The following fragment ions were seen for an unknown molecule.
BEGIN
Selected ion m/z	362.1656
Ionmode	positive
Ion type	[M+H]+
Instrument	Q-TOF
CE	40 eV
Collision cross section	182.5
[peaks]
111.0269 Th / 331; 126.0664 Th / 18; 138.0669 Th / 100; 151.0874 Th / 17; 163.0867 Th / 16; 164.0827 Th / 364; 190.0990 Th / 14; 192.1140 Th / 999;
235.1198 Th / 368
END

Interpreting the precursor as [M+H]+ gives M = 362.1656 - 1.0073, i.e. 361.1583 Da.
Formula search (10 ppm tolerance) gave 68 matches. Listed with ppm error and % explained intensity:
C14H24FN5O3S -0.2 ppm, 100%
C12H18F3N9O -0.9 ppm, 100%
C17H23N5O2S +3.0 ppm, 100%
C12H24ClN9S +5.4 ppm, 100%
C14H21F2N5O4 +6.0 ppm, 100%
Fragment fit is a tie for C17H23N5O2S and C12H18F3N9O. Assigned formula C17H23N5O2S (+3.0 ppm, RDBE 9).
So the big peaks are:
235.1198 C11H15N4O2+, loss of C6H9NS
192.1140 C10H14N3O+, loss of C7H10N2OS
164.0827 C8H10N3O+, loss of C9H14N2OS
138.0669 C6H8N3O+, loss of C11H16N2OS
111.0269 C6H7S+, loss of C11H17N5O2
Annotated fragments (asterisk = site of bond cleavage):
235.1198 *C(=O)NC1CCCN(c2nccn(C)c2=O)C1
192.1140 *C1CCCN(c2nccn(C)c2=O)C1
111.0269 *Cc1cscc1C
Our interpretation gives 1-[1-(4-methyl-3-oxo-3,4-dihydropyrazin-2-yl)piperidin-3-yl]-3-[(4-methylthiophen-3-yl)methyl]urea (C17H23N5O2S): Cc1cscc1CNC(=O)NC1CCCN(c2nccn(C)c2=O)C1
Can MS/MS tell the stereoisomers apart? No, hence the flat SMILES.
